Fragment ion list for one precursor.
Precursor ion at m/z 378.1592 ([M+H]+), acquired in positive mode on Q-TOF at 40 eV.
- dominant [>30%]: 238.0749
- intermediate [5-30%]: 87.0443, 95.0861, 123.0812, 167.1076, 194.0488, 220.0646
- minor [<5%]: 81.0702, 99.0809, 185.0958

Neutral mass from [M+H]+: 378.1592 - 1.0073 = 377.1519 Da.
Formula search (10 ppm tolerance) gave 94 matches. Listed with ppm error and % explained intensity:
C17H23N5O3S -0.6 ppm, 100%
C19H24ClN3O3 +3.5 ppm, 100%
C18H24N3O4P +3.9 ppm, 100%
Coverage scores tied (C19H24ClN3O3, C17H23N5O3S); formula set to C19H24ClN3O3 (+3.5 ppm, RDBE 9).
Main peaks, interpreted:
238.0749 C11H13ClN3O+, loss of C8H12O2
220.0646 C11H11ClN3+, loss of C8H14O3
194.0488 C9H9ClN3+, loss of C10H16O3
123.0812 C8H11O+, loss of C11H14ClN3O2
95.0861 C7H11+, loss of C12H14ClN3O3
87.0443 C4H7O2+, loss of C15H18ClN3O
81.0702 C6H9+, loss of C13H16ClN3O3
Portions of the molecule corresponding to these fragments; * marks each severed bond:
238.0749 *Nc1cc(-c2ccc(Cl)cc2)nn1CCO
220.0646 *CCn1nc(-c2ccc(Cl)cc2)cc1N*
194.0488 *Nc1cc(-c2ccc(Cl)cc2)nn1*
123.0812 *C(=O)CC1(*)CCCCC1
These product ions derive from O=C(CC1(O)CCCCC1)Nc1cc(-c2ccc(Cl)cc2)nn1CCO, molecular formula C19H24ClN3O3.
